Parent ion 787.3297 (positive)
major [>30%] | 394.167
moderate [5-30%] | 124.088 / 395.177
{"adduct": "[2M+H]+", "formula": "C21H20FN5O2", "smiles": "O=C(Nc1cccc(CNC(=O)N2CCn3cncc3C2)c1)c1cccc(F)c1", "name": "N-{[3-(3-fluorobenzamido)phenyl]methyl}-5H,6H,7H,8H-imidazo[1,5-a]pyrazine-7-carboxamide", "instrument": "Bruker timsTOF Pro 2", "collision_energy": "20/40/60 eV combined"}
